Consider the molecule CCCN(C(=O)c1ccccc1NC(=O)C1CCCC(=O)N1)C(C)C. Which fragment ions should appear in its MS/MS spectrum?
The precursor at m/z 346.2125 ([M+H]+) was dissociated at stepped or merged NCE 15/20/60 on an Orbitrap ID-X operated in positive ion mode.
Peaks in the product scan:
(98.0601 | 100) C5H8NO+
(102.1274 | 100) C6H16N+
(245.0922 | 91) C13H13N2O3+
(55.0179 | 23) C3H3O+
(70.0652 | 15) C4H8N+
(120.0447 | 14) C7H6NO+
(148.0399 | 13) C8H6NO2+
(60.0808 | 9) C3H10N+
